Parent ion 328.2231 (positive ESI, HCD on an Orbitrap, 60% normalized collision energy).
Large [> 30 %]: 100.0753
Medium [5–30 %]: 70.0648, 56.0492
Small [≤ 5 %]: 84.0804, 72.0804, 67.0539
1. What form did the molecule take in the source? [M+H]+
2. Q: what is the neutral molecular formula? C16H29N3O4
3. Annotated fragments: 100.0753 C5H10NO+, 72.0804 C4H10N+, 70.0648 C4H8N+, 56.0492 C3H6N+
4. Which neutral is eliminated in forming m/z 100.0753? C11H20N2O3
5. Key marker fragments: 100.0753 = methylene-morpholinium
6. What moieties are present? carboxylic acid; amide; tertiary amine; piperazine; morpholine
7. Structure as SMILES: CC(C)CC(C(=O)O)N1CCN(C(=O)CN2CCOCC2)CC1
